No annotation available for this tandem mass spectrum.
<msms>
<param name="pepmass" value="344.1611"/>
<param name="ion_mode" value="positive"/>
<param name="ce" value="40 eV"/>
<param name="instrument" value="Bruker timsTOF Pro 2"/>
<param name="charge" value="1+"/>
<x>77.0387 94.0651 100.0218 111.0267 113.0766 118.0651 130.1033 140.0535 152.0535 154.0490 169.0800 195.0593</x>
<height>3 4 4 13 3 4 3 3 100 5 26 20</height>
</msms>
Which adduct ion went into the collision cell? [M+H]+. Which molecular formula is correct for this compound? C16H23F2N3OS. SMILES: Cc1nc(C2CCCN2C(=O)NCC2CCC(F)(F)CC2)cs1.
